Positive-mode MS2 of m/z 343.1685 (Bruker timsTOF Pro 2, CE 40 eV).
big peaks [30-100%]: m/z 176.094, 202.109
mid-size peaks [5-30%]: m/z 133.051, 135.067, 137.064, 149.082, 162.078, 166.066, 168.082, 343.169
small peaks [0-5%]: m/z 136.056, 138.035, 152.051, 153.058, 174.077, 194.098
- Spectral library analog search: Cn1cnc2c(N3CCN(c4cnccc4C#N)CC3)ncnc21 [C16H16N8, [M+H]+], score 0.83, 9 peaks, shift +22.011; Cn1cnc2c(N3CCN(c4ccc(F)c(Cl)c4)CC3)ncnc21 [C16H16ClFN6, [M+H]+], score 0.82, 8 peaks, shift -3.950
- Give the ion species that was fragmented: [M+H]+
- Assigned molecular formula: C17H19FN6O
- Which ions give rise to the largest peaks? 176.094 C8H10N5+, 166.066 C9H9FNO+, 135.067 C6H7N4+
- Best-matching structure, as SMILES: COc1cc(N2CCN(c3ncnc4c3cnn4C)CC2)ccc1F
